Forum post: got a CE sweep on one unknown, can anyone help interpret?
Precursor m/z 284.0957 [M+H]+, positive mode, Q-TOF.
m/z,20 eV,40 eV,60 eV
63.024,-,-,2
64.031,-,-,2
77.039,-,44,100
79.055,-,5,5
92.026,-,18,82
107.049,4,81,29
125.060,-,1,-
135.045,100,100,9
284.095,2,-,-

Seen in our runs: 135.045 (C8H7O2+) tops the low-energy scan, 77.039 (C6H5+) tops the high-energy scan.
{"fragments": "135.045 C8H7O2+, 107.049 C7H7O+, 92.026 C6H4O+, 77.039 C6H5+", "formula": "C13H17NO4S", "smiles": "COc1cccc(C(=O)NC2CCS(=O)(=O)C2C)c1"}
